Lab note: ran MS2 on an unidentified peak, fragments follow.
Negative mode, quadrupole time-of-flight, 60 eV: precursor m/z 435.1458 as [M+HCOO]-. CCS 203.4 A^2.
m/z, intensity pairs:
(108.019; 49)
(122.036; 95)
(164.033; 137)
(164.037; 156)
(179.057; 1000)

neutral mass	390.1474
precursor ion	C18H23N6O5S-
fragments	179.057 C7H7N4O2-
formula	C17H22N6O3S
rdbe	10
groups	amide; imidazole; thiazole; pyrimidine
smiles	c1(=O)c2c(ncn2CCCC(=O)NCCc2csc(C)n2)n(C)c(=O)n1C
name	4-(1,3-dimethyl-2,6-dioxo-2,3,6,7-tetrahydro-1H-purin-7-yl)-N-[2-(2-methyl-1,3-thiazol-4-yl)ethyl]butanamide
